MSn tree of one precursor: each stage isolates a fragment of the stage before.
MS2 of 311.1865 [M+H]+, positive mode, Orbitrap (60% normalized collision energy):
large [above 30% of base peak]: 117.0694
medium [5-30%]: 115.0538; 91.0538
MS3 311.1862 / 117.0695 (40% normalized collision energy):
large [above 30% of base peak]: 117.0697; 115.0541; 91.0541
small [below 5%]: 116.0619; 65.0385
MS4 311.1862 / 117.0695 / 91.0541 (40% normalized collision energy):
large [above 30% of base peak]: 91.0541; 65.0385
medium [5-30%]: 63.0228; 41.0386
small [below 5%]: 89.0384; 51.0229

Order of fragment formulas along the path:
C18H23N4O+, minus C9H14N4O gives C9H9+, minus C2H2 gives C7H7+
{"formula": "C18H22N4O", "smiles": "Cc1nc(C2CCN(C(=O)C3(c4ccccc4)CC3)CC2)n[nH]1"}
